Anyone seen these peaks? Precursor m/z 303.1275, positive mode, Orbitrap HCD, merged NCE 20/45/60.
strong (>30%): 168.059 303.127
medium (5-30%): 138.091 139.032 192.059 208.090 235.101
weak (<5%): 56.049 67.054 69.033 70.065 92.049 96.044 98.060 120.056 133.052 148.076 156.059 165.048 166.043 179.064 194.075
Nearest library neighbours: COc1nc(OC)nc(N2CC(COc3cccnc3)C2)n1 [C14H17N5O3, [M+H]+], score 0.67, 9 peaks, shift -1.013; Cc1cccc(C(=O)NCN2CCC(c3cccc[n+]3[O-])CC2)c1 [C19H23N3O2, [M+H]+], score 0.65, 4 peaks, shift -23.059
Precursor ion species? [M+H]+
What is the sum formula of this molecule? C15H18N4OS
Propose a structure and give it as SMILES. CSc1nc(C)cc(N2CC(COc3cccnc3)C2)n1
Record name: 4-methyl-2-(methylsulfanyl)-6-{3-[(pyridin-3-yloxy)methyl]azetidin-1-yl}pyrimidine
